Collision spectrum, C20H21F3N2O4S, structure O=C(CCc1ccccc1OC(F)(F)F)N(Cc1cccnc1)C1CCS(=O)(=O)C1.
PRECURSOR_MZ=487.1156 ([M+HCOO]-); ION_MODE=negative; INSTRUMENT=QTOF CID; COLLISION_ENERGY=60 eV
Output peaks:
strong (>30%): 84.991 [CF3O-]
medium (5-30%): 161.075 191.089
CCS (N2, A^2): 205.1
